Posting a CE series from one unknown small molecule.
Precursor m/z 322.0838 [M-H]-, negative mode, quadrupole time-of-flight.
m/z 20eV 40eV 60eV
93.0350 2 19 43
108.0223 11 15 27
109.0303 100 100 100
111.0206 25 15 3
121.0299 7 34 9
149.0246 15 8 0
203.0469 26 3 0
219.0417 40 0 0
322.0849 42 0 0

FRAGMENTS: 203.0469 C10H7N2O3-; 149.0246 C8H5O3-; 121.0299 C7H5O2-; 109.0303 C6H5O2-; 108.0223 C4H2N3O-; 93.0350 C6H5O-
FORMULA: C17H13N3O4
SMILES: c12ccccc1OC(C(=O)Nc1nonc1-c1ccccc1)CO2
NAME: N-(4-phenyl-1,2,5-oxadiazol-3-yl)-2,3-dihydro-1,4-benzodioxine-2-carboxamide
